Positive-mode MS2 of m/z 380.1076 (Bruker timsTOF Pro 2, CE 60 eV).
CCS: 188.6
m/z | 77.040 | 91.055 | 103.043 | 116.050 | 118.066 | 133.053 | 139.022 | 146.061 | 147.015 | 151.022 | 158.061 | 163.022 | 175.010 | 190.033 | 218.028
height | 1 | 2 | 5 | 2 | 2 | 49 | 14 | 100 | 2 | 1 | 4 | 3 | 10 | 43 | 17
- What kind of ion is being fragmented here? [M+H]+
- What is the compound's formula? C20H17N3O3S
- Identify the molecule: (2S)-1-[2-(4-methoxyphenyl)-1,3-thiazole-4-carbonyl]-2,3-dihydro-1H-indole-2-carboxamide
- Any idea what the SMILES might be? COc1ccc(-c2nc(C(=O)N3c4ccccc4CC3C(N)=O)cs2)cc1
